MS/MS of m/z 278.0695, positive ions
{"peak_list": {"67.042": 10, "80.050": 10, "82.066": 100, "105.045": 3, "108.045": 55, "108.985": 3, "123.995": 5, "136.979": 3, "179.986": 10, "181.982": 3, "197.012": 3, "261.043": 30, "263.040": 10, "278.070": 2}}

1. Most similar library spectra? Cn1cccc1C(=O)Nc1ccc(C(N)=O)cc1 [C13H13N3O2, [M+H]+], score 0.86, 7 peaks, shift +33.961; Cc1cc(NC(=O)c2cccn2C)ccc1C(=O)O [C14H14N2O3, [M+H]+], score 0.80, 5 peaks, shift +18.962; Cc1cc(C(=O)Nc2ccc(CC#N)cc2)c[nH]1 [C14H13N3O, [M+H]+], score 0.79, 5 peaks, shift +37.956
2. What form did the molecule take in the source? [M+H]+
3. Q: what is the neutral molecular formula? C13H12ClN3O2
4. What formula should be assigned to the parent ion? C13H13ClN3O2+
5. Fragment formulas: 261.043 C13H10ClN2O2+; 108.045 C6H6NO+; 82.066 C5H8N+
6. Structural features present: amide; benzene ring; aryl chloride
7. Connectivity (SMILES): Cn1cccc1C(=O)Nc1ccc(Cl)c(C(N)=O)c1
8. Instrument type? Bruker timsTOF Pro 2
9. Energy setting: 20/40/60 eV combined
10. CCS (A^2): 164.3
